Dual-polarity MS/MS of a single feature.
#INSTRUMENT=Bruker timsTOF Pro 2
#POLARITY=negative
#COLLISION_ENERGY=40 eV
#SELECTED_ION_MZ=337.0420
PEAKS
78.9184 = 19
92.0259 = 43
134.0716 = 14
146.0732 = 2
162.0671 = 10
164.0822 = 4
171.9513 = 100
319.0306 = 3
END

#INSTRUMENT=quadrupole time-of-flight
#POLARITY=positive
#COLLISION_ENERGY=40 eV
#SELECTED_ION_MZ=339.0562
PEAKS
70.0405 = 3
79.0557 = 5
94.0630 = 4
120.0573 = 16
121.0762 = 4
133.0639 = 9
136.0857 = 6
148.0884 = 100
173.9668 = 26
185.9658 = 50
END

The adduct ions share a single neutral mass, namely 338.0493 from 337.0420 as [M-H]-; 338.0489 from 339.0562 as [M+H]+.
Suggest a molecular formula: C12H15BrN6O. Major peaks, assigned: from the [M+H]+ precursor, 173.9668 C4H5BrN3+; 148.0884 C8H10N3+; 121.0762 C7H9N2+; 120.0573 C6H6N3+; 79.0557 C6H7+. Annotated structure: n1c[nH]c(C2CC(O)C(CNc3ncncc3Br)C2)n1.
